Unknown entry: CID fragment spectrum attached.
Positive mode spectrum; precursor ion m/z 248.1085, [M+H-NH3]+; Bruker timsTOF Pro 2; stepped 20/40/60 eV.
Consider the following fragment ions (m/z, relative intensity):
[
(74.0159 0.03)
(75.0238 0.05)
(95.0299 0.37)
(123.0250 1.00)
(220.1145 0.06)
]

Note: [M+H-NH3]+ assumed; M = 248.1085 + 16.0193 = 264.1278 Da.
13 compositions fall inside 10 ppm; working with C14H17FN2O2 (+1.4 ppm; RDBE 7).
Breaking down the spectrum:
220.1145 C13H15FNO+, loss of carbon monoxide (CO)
123.0250 C7H4FO+, loss of C7H11NO
95.0299 C6H4F+, loss of C8H11NO2
Fragmentation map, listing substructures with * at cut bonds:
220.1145 *CN(C(=O)c1ccc(F)cc1)C1CCCC1
123.0250 *C(=O)c1ccc(F)cc1
95.0299 *c1ccc(F)cc1
Assigned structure NC(=O)CN(C(=O)c1ccc(F)cc1)C1CCCC1; molecular formula C14H17FN2O2.
